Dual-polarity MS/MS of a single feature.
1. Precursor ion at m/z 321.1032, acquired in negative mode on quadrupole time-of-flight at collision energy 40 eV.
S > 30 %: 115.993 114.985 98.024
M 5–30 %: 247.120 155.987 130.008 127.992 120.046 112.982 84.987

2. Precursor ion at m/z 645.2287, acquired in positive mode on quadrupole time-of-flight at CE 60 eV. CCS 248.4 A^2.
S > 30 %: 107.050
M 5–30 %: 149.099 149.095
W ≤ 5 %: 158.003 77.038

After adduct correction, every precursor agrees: 322.1105 from 321.1032 as [M-H]-; 322.1107 from 645.2287 as [2M+H]+.
formula	C14H18N4O3S
fragments	from the [M-H]- precursor, 155.987 C4H2N3O2S-, 130.008 C3H4N3OS-, 120.046 C7H6NO-, 115.993 C2H2N3OS-, 112.982 C3HN2OS-
smiles	CC(C)Oc1ccc(CNC(=O)CSc2n[nH]c(=O)[nH]2)cc1
